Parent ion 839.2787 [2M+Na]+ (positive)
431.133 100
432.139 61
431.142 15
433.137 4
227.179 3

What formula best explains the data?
C21H20N4O5
Formula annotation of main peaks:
431.133 C21H20N4NaO5+
Which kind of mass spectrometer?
Bruker timsTOF Pro 2
Energy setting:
stepped 20/40/60 eV
Collision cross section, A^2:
285.2
